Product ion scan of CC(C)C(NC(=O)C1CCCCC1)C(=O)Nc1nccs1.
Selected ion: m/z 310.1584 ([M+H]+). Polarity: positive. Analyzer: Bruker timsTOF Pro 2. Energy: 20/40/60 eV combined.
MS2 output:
<mass_to_charge>101.0173 182.1545 210.1493 83.0860 72.0814 111.0812 126.9968</mass_to_charge>
<height>100 38 27 20 16 3 2</height>
